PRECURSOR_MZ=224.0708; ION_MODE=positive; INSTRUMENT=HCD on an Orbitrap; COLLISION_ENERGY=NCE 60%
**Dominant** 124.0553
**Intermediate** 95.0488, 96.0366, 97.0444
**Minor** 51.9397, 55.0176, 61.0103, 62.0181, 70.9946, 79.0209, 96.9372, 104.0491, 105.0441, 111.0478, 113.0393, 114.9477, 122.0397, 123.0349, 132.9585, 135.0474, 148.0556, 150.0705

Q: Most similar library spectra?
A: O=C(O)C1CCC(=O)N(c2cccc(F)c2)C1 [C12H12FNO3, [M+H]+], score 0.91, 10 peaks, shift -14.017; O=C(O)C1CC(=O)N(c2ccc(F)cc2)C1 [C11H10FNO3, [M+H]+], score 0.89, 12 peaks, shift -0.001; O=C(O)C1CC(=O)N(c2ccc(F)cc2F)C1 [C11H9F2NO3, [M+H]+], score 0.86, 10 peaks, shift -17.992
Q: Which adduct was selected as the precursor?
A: [M+H]+
Q: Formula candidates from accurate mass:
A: C14H9NO2 (+0.9 ppm), C8H15Cl2N3 (-3.5 ppm), C6H13N3O4S (+3.8 ppm), C11H10FNO3 (-4.2 ppm), C9H10ClN5 (+4.7 ppm); 9 CHNOPSFCl formulas within 5 ppm
Q: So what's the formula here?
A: C11H10FNO3
Q: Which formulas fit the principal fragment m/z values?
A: 124.0553 C7H7FN+, 97.0444 C6H6F+, 96.0366 C6H5F+
Q: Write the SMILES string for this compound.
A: O=C(O)C1CC(=O)N(c2cccc(F)c2)C1
